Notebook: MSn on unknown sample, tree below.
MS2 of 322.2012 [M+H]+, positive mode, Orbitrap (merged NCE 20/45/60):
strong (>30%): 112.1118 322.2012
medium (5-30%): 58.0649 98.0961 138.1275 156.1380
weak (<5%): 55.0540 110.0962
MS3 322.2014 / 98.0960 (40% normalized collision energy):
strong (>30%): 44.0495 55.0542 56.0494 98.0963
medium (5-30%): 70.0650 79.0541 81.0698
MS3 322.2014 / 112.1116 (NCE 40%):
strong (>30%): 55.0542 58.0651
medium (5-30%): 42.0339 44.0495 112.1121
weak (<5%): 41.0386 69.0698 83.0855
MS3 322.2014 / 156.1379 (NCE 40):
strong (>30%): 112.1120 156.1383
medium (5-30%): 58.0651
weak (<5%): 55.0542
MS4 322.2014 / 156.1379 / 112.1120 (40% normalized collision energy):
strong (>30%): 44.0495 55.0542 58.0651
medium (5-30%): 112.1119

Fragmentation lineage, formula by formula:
C18H28NO4+, minus C12H16O4 gives C6H12N+
C18H28NO4+, minus C11H14O4 gives C7H14N+
C18H28NO4+, minus C9H10O3 gives C9H18NO+, minus C2H4O gives C7H14N+
FORMULA: C18H27NO4
SMILES: C1CCCCN(CC(O)COc2ccc(C(C)=O)cc2OC)C1
